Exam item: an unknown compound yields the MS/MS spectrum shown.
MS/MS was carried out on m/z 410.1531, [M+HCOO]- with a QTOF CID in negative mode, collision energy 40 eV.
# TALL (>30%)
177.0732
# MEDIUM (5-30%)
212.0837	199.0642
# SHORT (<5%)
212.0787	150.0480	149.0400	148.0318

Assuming [M+HCOO]-, what neutral mass results? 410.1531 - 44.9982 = 365.1549 Da.
71 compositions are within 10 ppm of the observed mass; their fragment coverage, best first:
C18H21F2N3O3 -0.6 ppm, 100%
C14H20FN9S +0.7 ppm, 100%
C21H20FN3O2 +2.6 ppm, 100%
C13H19N9O4 -3.0 ppm, 100%
C16H21ClFN7 +4.9 ppm, 100%
Explained-intensity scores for C21H20FN3O2 and C13H19N9O4 are indistinguishable; the molecular formula is C21H20FN3O2 (+2.6 ppm, RDBE 13).
Diagnostic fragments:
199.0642 C12H9NO2-, loss of C10H12FN2O2
177.0732 C11H10FO-, loss of C11H11N3O3
Putative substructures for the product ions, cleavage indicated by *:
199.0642 *NC(=O)C1CC12CCOc1ccc(*)cc12
177.0732 *C1CC12CCOc1ccc(F)cc12
In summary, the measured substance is Cn1c(CNC(=O)C2CC23CCOc2ccc(F)cc23)nc2ccccc21, of composition C21H20FN3O2.
